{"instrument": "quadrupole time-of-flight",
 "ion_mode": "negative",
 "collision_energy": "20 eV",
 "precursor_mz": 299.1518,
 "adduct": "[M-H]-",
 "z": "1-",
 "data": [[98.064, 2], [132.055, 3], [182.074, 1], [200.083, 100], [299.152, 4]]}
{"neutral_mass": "300.1586", "precursor_ion": "C16H19N4O2-", "fragments": "200.083 C11H10N3O-", "formula": "C16H20N4O2", "rdbe": "9", "groups": "amide, lactam, benzene ring, imidazole", "smiles": "N(C(=O)CC(C)N1CCCCC1=O)c1cccc2[nH]cnc12", "name": "N-(1H-1,3-benzodiazol-4-yl)-3-(2-oxopiperidin-1-yl)butanamide"}
